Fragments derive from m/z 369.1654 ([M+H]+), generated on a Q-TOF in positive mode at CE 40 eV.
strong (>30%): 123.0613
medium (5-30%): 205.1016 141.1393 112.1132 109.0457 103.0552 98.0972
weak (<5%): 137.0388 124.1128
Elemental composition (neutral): C18H25FN2O3S
Which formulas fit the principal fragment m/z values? 123.0613 C8H8F+, 109.0457 C7H6F+, 98.0972 C6H12N+
Hallmark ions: 109.0457 = fluorobenzyl
What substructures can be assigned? amide; sulfonamide; benzene ring; aryl fluoride
Elucidated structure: CC(CC(=O)N1CC(S(=O)(=O)NC2CCCC2)C1)c1ccccc1F
